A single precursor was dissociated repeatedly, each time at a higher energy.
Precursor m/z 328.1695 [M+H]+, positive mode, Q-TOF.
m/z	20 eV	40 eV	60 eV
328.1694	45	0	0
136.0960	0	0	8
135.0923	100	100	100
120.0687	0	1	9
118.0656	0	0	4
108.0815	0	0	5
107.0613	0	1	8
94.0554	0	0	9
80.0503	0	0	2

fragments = 135.0923 C8H11N2+
formula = C15H25N3O3S
smiles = CN(Cc1cn2c(n1)CCCC2)S(=O)(=O)CCC1CCCO1
name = N-({5H,6H,7H,8H-imidazo[1,2-a]pyridin-2-yl}methyl)-N-methyl-2-(oxolan-2-yl)ethane-1-sulfonamide
